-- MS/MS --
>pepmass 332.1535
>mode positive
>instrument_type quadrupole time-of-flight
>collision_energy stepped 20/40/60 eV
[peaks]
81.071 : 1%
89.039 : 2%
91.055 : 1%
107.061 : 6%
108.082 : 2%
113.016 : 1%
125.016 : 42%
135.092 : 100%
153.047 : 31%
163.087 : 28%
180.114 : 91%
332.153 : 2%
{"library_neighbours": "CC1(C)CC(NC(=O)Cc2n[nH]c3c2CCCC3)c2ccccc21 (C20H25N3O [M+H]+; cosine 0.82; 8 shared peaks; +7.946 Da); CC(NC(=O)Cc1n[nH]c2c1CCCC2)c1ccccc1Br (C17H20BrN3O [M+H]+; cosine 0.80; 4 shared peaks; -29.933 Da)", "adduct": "[M+H]+", "neutral_mass": "331.1451", "formula": "C18H22ClN3O", "fragments": "163.087 C9H11N2O+, 153.047 C9H10Cl+, 135.092 C8H11N2+, 125.016 C7H6Cl+, 107.061 C6H7N2+", "diagnostic_ions": "125.016 = chlorobenzyl", "smiles": "CC(C)(NC(=O)Cc1n[nH]c2c1CCCC2)c1cccc(Cl)c1"}
